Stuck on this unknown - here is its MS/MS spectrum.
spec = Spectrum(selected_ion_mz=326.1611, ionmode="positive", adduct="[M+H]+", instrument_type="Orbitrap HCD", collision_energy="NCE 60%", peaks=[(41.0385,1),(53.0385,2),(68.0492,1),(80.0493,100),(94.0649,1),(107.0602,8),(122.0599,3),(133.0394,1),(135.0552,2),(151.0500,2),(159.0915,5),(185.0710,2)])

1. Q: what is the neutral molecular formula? C17H19N5O2
2. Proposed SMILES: CC(C)n1nnc2ccc(NC(=O)CCn3cccc3)cc2c1=O
